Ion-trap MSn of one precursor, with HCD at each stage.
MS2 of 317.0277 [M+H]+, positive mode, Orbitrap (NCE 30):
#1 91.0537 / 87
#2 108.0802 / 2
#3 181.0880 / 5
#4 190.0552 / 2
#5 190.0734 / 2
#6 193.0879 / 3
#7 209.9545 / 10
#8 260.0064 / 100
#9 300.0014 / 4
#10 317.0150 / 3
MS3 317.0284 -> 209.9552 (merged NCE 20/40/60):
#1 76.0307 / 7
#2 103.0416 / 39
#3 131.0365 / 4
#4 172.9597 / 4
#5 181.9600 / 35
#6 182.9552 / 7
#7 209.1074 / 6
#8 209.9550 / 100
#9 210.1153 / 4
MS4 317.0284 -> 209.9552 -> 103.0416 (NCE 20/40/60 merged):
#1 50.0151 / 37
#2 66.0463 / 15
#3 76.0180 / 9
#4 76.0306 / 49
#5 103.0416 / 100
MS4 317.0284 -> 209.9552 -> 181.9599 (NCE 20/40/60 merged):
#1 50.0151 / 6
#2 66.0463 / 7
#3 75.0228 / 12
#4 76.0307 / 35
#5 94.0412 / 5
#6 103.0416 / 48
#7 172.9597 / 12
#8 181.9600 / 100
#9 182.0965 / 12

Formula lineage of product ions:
C15H14BrN2O+ -(C7H9N)-> C8H5BrNO+ -(CBrO)-> C7H5N+
C15H14BrN2O+ -(C7H9N)-> C8H5BrNO+ -(CO)-> C7H5BrN+
{"formula": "C15H13BrN2O", "class": "Carboxylic acids and derivatives / Amino acids, peptides, and analogues", "smiles": "O=C1CNC(c2ccccc2)c2cc(Br)ccc2N1"}
